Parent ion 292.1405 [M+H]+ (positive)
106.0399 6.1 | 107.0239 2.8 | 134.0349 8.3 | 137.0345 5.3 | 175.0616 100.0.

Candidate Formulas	C13H17N5O3 (+0.3 ppm), C11H19F2N5S (+1.0 ppm), C13H25NO2S2 (+1.9 ppm), C9H21F3N3O2P (+3.0 ppm), C8H17F4N5O2 (+4.8 ppm); 10 CHNOPSFCl formulas within 5 ppm
Formula	C13H17N5O3
Fragments	175.0616 C8H7N4O+
Name	(2S,4S)-4-hydroxy-2-(hydroxymethyl)-N-{2-methyl-[1,2,4]triazolo[1,5-a]pyridin-6-yl}pyrrolidine-1-carboxamide
Smiles	Cc1nc2ccc(NC(=O)N3CC(O)CC3CO)cn2n1
Instrument	Orbitrap ID-X
Collision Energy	NCE 60%
